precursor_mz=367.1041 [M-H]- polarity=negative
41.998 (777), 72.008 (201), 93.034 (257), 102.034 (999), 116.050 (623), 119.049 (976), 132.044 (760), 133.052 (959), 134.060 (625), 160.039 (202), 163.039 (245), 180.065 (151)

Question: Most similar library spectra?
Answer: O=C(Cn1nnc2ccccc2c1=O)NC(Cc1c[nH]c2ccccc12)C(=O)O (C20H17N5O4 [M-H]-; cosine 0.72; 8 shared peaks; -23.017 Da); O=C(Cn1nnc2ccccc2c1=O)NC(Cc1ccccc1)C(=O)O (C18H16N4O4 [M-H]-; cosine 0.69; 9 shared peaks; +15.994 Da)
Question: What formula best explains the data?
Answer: C18H16N4O5
Question: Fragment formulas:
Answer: 134.060 C8H8NO-; 132.044 C8H6NO-; 119.049 C8H7O-; 116.050 C8H6N-; 41.998 CNO-
Question: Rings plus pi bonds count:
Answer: 13
Question: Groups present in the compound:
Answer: carboxylic acid, amide, phenol, benzene ring
Question: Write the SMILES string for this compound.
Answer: O=C(Cn1nnc2ccccc2c1=O)NC(Cc1ccc(O)cc1)C(=O)O
Question: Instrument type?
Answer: Orbitrap ID-X
Question: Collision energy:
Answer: 60% (normalized)
